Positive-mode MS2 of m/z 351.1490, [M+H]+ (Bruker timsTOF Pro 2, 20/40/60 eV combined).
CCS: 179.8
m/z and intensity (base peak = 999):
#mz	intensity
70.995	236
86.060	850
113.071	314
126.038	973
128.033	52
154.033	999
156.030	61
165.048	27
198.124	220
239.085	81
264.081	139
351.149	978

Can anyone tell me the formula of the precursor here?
C16H23N4O3S+
What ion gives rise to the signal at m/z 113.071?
C5H9N2O+
Single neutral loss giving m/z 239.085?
C5H8N2O
Chemical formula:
C16H22N4O3S
How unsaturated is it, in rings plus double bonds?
8
What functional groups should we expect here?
amide; morpholine; thiazole
Name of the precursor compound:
2-(2-ethyl-1,3-thiazol-4-yl)-1-{3-[5-(propan-2-yl)-1,3,4-oxadiazol-2-yl]morpholin-4-yl}ethan-1-one
Tentative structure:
CCc1nc(CC(=O)N2CCOCC2c2nnc(C(C)C)o2)cs1
